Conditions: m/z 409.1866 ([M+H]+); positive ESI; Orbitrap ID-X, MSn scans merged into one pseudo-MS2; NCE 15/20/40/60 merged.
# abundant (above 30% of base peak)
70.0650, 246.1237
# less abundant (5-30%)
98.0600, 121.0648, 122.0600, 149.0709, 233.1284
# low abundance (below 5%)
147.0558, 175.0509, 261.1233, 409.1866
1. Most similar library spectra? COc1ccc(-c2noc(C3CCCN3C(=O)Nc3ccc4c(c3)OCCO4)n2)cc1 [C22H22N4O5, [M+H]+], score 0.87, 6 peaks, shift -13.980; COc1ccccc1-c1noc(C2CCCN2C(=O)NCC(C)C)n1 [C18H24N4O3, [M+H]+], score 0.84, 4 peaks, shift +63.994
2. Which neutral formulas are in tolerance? C14H28N6O6S (+0.5 ppm), C22H24N4O4 (-1.1 ppm), C13H30ClFN4O7 (+1.5 ppm), C18H33Cl2F3O2 (-4.0 ppm); 62 CHNOPSFCl formulas within 5 ppm
3. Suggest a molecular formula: C22H24N4O4
4. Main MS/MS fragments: 246.1237 C13H16N3O2+; 233.1284 C13H17N2O2+; 149.0709 C8H9N2O+; 122.0600 C7H8NO+; 70.0650 C4H8N+
5. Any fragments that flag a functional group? 70.0650 = pyrrolinium (proline/pyrrolidine immonium)
6. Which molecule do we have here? 2-[3-(4-METHOXYPHENYL)-1,2,4-OXADIAZOL-5-YL]-N-[(3-METHOXYPHENYL)METHYL]PYRROLIDINE-1-CARBOXAMIDE
7. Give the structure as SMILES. c1c(CNC(=O)N2CCCC2c2nc(-c3ccc(OC)cc3)no2)cccc1OC
